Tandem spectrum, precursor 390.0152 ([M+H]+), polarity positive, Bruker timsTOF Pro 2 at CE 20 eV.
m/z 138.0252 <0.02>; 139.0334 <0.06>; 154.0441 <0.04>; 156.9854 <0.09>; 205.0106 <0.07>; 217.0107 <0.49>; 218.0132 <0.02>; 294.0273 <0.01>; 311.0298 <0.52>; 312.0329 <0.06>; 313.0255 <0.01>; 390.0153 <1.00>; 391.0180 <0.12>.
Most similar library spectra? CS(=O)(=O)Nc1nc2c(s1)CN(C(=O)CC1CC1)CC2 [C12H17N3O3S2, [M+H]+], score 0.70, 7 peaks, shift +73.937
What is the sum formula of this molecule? C14H13ClFN3O3S2
Which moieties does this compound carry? amide, sulfonamide, benzene ring, thiazole, aryl fluoride, aryl chloride
2D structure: CS(=O)(=O)Nc1nc2c(s1)CN(C(=O)c1ccc(F)c(Cl)c1)CC2
Which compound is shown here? N-[5-(3-chloro-4-fluorobenzoyl)-4H,5H,6H,7H-[1,3]thiazolo[5,4-c]pyridin-2-yl]methanesulfonamide
